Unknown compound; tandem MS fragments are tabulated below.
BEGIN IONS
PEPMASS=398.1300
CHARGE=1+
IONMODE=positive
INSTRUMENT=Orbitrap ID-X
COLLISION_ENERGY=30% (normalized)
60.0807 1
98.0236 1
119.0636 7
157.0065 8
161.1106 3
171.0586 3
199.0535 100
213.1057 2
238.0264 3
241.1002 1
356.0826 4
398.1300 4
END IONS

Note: [M+H]+ assumed; M = 398.1300 - 1.0073 = 397.1227 Da.
Formula: C18H24ClN3O3S, +0.1 ppm, RDBE 8 (one of 79 candidates at 5 ppm).
Fragment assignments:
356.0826 C15H19ClN3O3S+, loss of propene (C3H6)
238.0264 C11H9ClNO3+, loss of C7H16N2S
199.0535 C8H11N2O2S+, loss of C10H14ClNO
Substructure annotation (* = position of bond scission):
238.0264 *C(=O)C(*)CC(=O)Nc1cc(Cl)ccc1OC
All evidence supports C18H24ClN3O3S with the connectivity COc1ccc(Cl)cc1NC(=O)CC1SC(=NC(C)C)N(C(C)C)C1=O.
